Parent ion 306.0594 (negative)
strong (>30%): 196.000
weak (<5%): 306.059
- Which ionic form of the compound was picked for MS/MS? [M-H]-
- Formula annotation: C11H13N7S2
- Compound: 5-(3-{[4-methyl-5-(thiophen-2-yl)-4H-1,2,4-triazol-3-yl]sulfanyl}propyl)-1H-1,2,3,4-tetrazole
- 2D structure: Cn1c(SCCCc2nnn[nH]2)nnc1-c1cccs1
- Which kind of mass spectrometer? Bruker timsTOF Pro 2
- CE: 20 eV
- Collision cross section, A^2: 166.9
